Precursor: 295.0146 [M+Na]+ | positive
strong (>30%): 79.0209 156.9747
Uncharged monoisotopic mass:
272.0256
Possible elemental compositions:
C13H8N2O3S (-0.7 ppm), C12H10ClFO4 (+0.8 ppm), C8H11F2O6P (-2.8 ppm), C7H9N6O2PS (+3.1 ppm), C13H6ClFN4 (-4.1 ppm); 25 CHNOPSFCl formulas within 5 ppm
Predicted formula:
C13H8N2O3S
Precursor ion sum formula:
C13H8N2NaO3S+
Structure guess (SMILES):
c1ccccc1-c1csc2ncc(C(=O)O)c(=O)n12
Instrument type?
Orbitrap ID-X
CE:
NCE 60
